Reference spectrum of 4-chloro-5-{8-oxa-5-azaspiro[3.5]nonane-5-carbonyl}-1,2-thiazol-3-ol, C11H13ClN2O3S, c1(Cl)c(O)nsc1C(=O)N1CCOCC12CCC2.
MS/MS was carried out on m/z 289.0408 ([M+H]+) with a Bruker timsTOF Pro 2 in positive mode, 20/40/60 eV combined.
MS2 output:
87.972 2 | 90.941 26 | 118.936 16 "C3ClOS+" | 128.108 3 "C7H14NO+" | 160.958 9 "C4H2ClN2OS+" | 161.942 100 "C4HClNO2S+" | 204.984 90 "C6H6ClN2O2S+" | 205.968 7 "C6H5ClNO3S+" | 222.994 3 "C6H8ClN2O3S+" | 289.042 8 "C11H14ClN2O3S+".
